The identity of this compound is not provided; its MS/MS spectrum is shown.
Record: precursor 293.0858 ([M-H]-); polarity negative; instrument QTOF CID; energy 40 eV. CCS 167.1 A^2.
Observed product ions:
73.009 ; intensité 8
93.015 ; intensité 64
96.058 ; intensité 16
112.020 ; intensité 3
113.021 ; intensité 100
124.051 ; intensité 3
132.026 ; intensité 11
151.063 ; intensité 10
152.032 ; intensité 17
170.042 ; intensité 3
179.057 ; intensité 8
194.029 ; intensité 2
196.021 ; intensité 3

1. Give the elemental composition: C13H12F2N4O2
2. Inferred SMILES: Cn1cc(NC(=O)CNC(=O)c2cc(F)cc(F)c2)cn1
